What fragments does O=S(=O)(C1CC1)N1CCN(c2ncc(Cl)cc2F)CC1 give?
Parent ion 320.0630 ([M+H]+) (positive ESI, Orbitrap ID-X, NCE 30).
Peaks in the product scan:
abundant [> 30 %]: 69.0571 [C4H7N+]	320.0631 [C12H16ClFN3O2S+]	147.0118 [C5H5ClFN2+]	68.0493 [C4H6N+]	215.0621 | less abundant [5–30 %]: 172.0198	200.0385 [C8H8ClFN3+]	174.0354	173.0277 [C7H7ClFN2+]	71.0602	158.0166 [C7H6ClFN+] | low abundance [≤ 5 %]: 195.0557	198.0354	157.0088	171.0121 [C7H5ClFN2+]	214.0543 [C9H10ClFN3+]	159.0119 [C6H5ClFN2+]	146.0040
